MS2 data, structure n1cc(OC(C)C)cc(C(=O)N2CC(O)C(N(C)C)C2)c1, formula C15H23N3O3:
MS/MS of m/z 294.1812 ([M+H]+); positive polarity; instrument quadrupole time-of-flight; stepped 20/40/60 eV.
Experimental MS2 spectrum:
No.,mz,Height,label
1,94.029,100,C5H4NO+
2,294.181,79,C15H24N3O3+
3,122.024,62,C6H4NO2+
4,164.071,54,C9H10NO2+
5,252.135,26,C12H18N3O3+
6,124.039,8,C6H6NO2+
7,231.113,7,C13H15N2O2+
8,76.018,7,C5H2N+
9,250.154,5,C13H20N3O2+
10,151.051,4,C7H7N2O2+
11,96.044,3,C5H6NO+
12,136.076,3,C8H10NO+
